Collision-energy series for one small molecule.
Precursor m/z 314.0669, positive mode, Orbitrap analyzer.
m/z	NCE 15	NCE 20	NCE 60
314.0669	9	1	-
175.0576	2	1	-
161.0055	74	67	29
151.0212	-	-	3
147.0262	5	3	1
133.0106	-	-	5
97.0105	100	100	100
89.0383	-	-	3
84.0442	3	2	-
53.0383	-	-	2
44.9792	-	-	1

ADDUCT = [M+H]+
FRAGMENTS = 161.0055 C9H5OS+, 97.0105 C5H5S+
FORMULA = C17H15NOS2
SMILES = O=C(c1cc2ccccc2s1)N(Cc1ccsc1)C1CC1
